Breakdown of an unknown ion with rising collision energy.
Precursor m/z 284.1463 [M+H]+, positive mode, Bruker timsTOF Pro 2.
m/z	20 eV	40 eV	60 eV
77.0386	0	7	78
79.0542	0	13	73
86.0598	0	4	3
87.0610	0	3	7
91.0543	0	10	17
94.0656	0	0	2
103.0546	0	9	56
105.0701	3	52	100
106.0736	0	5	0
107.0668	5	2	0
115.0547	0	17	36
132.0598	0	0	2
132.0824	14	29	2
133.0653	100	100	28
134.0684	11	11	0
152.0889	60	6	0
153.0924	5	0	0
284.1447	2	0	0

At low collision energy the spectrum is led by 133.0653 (C9H9O+); at high energy, 105.0701 (C8H9+) takes over.
Which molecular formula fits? C15H19F2NO2. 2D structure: CC(C)(CC(F)F)C(=O)NC1c2ccccc2CC1O.
